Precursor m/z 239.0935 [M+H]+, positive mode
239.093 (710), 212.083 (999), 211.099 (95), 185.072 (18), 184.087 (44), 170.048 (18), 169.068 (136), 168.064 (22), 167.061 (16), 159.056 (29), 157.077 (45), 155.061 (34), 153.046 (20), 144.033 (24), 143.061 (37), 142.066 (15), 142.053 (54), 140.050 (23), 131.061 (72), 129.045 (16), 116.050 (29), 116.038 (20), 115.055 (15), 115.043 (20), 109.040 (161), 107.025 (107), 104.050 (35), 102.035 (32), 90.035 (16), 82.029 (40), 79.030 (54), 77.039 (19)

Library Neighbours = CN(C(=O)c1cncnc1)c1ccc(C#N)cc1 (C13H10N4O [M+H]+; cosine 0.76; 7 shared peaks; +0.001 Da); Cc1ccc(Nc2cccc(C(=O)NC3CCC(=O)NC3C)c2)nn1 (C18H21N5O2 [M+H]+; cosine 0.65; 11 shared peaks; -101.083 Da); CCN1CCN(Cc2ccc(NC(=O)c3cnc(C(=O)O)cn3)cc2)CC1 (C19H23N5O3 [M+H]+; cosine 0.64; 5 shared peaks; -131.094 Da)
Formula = C13H10N4O
Neutral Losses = CHN (hydrogen cyanide) to 212.083; CO (carbon monoxide) to 211.099
Smiles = CN(C(=O)c1cncnc1)c1ccccc1C#N
Instrument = Bruker timsTOF Pro 2
Collision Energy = stepped 20/40/60 eV
Ccs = 153.7
